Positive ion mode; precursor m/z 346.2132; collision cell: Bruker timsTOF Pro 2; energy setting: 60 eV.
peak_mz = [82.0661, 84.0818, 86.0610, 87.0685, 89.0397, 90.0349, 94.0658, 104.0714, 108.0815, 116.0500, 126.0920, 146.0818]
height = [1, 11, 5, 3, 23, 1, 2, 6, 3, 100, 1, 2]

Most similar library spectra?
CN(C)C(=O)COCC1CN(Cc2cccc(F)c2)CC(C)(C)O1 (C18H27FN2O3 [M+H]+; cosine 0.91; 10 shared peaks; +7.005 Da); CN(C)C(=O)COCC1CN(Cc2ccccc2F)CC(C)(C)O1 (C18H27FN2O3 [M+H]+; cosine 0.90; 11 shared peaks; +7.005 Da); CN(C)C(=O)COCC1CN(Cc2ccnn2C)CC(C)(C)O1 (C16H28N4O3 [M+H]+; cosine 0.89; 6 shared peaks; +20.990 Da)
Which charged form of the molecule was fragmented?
[M+H]+
Exact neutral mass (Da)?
345.2052
Molecular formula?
C19H27N3O3
Name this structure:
2-({4-[(4-cyanophenyl)methyl]-6,6-dimethylmorpholin-2-yl}methoxy)-N,N-dimethylacetamide
Canonical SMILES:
C(=O)(COCC1CN(Cc2ccc(C#N)cc2)CC(C)(C)O1)N(C)C
